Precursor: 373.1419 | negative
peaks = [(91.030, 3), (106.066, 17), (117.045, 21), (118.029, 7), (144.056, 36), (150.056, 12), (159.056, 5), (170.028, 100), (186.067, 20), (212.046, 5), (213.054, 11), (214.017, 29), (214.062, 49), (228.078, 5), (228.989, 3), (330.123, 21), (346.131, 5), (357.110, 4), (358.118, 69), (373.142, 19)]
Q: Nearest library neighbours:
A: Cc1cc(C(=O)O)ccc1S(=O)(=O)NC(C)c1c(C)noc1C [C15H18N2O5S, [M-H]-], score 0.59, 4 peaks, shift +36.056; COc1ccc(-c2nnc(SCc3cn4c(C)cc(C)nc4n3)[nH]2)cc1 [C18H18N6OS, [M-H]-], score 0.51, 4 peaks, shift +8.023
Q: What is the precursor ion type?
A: [M-H]-
Q: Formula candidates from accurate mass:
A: C20H18N6O2 (+0.1 ppm), C22H21F3O2 (-0.5 ppm), C20H26N2OS2 (+1.4 ppm); 51 CHNOPSFCl formulas within 5 ppm
Q: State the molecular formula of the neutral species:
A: C20H18N6O2
Q: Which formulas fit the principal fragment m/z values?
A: 358.118 C19H14N6O2-; 357.110 C19H13N6O2-; 228.078 C12H10N3O2-; 214.062 C11H8N3O2-; 212.046 C11H6N3O2-; 186.067 C10H8N3O-; 144.056 C8H6N3-; 91.030 C5H3N2-
Q: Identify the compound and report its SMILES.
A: COc1cccc(-c2cc(NC(=O)c3cccc(-n4cccn4)n3)n(C)n2)c1
Q: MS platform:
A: Orbitrap ID-X
Q: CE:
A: NCE 45
